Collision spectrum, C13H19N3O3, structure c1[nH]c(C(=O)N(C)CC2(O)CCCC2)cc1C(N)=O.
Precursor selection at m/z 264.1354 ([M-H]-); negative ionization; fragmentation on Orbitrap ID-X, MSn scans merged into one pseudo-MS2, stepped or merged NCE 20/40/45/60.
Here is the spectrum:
41.9982	7
66.0348	26
91.0301	3
104.0380	4
109.0406	14
137.0719	89
153.0301	7
162.0670	3
166.0616	4
180.0778	31
246.1245	14
264.1348	100
